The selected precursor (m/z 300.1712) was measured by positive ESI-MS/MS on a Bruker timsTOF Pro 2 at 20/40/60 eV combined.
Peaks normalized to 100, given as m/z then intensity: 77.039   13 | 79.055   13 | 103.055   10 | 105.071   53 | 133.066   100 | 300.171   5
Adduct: [M+H]+
Neutral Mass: 299.1634
Fragments: 133.066 C9H9O+; 105.071 C8H9+; 103.055 C8H7+; 77.039 C6H5+
Formula: C17H21N3O2
Groups: amide, benzene ring, piperidine
Smiles: Cc1ccc(C)c(C(=O)N2CCC(c3nc(C)no3)CC2)c1
